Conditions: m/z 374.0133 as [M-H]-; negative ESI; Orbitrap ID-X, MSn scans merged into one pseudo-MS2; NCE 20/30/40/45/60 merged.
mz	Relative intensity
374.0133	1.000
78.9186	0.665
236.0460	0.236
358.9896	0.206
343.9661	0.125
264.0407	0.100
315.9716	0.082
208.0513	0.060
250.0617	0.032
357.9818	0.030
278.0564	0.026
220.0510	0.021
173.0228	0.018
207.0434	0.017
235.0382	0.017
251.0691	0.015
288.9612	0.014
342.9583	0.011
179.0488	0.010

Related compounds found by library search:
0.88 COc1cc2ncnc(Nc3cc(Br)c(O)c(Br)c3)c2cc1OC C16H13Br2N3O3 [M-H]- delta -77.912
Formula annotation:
C16H14BrN3O3
Peak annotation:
358.9896 C15H10BrN3O3-; 343.9661 C14H7BrN3O3-; 315.9716 C13H7BrN3O2-; 250.0617 C14H8N3O2-; 78.9186 Br-
Can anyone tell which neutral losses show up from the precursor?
CH3 (a methyl radical) to 358.9896
Key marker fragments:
78.9186 = bromide
Class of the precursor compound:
Diazanaphthalenes / Benzodiazines
Contained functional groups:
phenol; methoxy; aniline nitrogen; benzene ring; pyrimidine; aryl bromide
Title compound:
WHI-P154
Structure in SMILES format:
COc1cc2c(Nc3ccc(O)c(Br)c3)ncnc2cc1OC
